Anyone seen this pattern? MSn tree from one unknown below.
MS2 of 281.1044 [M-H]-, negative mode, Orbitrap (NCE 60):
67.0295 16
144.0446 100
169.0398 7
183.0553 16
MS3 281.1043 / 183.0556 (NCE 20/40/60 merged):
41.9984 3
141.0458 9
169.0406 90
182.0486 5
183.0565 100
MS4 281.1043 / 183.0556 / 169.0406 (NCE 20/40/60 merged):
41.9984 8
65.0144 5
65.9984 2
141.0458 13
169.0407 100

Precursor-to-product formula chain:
C15H13N4O2-, minus C4H6N2O gives C11H7N2O-, minus CH2 gives C10H5N2O-
1. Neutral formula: C15H14N4O2
2. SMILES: N(CCn1ccnc1)C(=O)c1c[nH]c(=O)c2ccccc12
3. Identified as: EiM08-40244
